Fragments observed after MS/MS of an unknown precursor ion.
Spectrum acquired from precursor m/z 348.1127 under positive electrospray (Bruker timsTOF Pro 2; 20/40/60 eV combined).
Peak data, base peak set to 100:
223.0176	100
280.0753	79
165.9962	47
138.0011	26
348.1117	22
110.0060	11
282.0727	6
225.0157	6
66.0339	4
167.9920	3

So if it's [M+H]+, the molecule itself is 348.1127 - 1.0073 = 347.1054 Da.
Formula: C15H17N5O3S, +0.6 ppm, RDBE 10 (one of 80 candidates at 10 ppm).
Product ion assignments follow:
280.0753 C12H14N3O3S+, loss of C3H4N2
223.0176 C9H7N2O3S+, loss of C6H11N3
165.9962 C7H4NO2S+, loss of C8H14N4O
66.0339 C4H4N+, loss of C11H14N4O3S
Fragment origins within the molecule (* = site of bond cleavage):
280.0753 *CCCNC(=O)c1cc2c(=O)n(C)c(=O)n(C)c2s1
223.0176 *C(=O)c1cc2c(=O)n(C)c(=O)n(C)c2s1
So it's Cn1c(=O)c2cc(C(=O)NCCCn3ccnc3)sc2n(C)c1=O, which fits C15H17N5O3S.
